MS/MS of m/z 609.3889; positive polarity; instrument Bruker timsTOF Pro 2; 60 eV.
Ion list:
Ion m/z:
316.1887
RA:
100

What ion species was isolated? [2M+Na]+
Which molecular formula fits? C17H27NO3
Formula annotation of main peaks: 316.1887 C17H27NNaO3+
